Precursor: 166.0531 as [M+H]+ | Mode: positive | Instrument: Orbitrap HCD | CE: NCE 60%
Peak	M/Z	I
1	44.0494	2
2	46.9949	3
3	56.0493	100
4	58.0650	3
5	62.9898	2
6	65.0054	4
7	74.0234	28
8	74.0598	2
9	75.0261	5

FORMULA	C5H11NO3S
FRAGMENTS	75.0261 C3H7S+, 74.0234 C2H4NO2+, 65.0054 CH5OS+, 56.0493 C3H6N+, 46.9949 CH3S+
CLASS	Amino acids, peptides, and analogues
NP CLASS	Amino acids and Peptides; Small peptides; Aminoacids
SMILES	C[S+]([O-])CCC(N)C(=O)O
